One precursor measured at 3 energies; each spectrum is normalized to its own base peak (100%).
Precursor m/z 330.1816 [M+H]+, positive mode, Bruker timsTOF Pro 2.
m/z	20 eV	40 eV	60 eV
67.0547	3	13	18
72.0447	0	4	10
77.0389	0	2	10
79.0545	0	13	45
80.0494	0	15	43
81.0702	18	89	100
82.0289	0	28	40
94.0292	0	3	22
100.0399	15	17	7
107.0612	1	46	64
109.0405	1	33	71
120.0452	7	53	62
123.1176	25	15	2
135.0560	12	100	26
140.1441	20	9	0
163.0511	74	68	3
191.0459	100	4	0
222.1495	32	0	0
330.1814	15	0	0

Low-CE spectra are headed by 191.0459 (C9H7N2O3+); high-CE spectra are headed by 81.0702 (C6H9+).
{"fragments": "191.0459 C9H7N2O3+, 163.0511 C8H7N2O2+, 140.1441 C9H18N+, 135.0560 C7H7N2O+, 123.1176 C9H15+, 109.0405 C5H5N2O+, 107.0612 C6H7N2+, 94.0292 C5H4NO+", "formula": "C18H23N3O3", "smiles": "O=C(CCc1nc(-c2ccoc2)no1)NC1CC1C1CCCCC1", "name": "N-(2-cyclohexylcyclopropyl)-3-[3-(furan-3-yl)-1,2,4-oxadiazol-5-yl]propanamide"}
